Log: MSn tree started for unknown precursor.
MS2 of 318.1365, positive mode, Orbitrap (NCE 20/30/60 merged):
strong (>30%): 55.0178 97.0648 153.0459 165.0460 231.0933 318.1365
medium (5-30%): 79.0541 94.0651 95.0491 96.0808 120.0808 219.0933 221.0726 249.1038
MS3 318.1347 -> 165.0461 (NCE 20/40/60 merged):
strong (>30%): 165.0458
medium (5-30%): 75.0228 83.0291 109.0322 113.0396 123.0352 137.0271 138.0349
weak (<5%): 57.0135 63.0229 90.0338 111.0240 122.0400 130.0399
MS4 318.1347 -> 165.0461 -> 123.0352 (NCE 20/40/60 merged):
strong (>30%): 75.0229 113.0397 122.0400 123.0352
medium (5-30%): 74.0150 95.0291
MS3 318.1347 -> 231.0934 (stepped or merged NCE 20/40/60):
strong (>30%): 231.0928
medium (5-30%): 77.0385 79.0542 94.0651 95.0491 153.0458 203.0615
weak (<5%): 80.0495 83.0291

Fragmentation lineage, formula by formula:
C15H17FN5O2+ -(C7H11N3O)-> C8H6FN2O+ -(C2H2O)-> C6H4FN2+
C15H17FN5O2+ -(C2H5N3O)-> C13H12FN2O+
Precursor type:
[M+H]+
What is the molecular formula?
C15H16FN5O2
Structure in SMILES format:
OC1(Cn2ccnn2)CCN(c2nc3c(F)cccc3o2)CC1
